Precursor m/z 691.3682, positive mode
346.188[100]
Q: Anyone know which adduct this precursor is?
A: [2M+H]+
Q: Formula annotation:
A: C17H23N5O3
Q: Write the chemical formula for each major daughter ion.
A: 346.188 C17H24N5O3+
Q: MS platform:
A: Bruker timsTOF Pro 2
Q: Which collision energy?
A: 20 eV
Q: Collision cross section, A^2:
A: 256.6
